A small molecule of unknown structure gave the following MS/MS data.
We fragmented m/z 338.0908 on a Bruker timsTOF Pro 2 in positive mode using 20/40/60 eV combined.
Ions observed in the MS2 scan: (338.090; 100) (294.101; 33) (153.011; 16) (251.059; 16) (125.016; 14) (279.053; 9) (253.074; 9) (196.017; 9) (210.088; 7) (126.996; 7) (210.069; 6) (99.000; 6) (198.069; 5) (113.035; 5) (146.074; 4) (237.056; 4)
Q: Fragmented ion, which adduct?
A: [M+H]+
Q: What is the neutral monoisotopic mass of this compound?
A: 337.0829
Q: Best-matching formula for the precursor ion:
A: C15H17ClN3O4+
Q: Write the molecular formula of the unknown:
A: C15H16ClN3O4
Q: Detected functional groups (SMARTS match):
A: amide, benzene ring, pyrrolidine, aryl chloride
Q: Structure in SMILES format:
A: n1(CC(=O)N2CCC(Oc3ccc(Cl)cc3)C2)nc(C)oc1=O
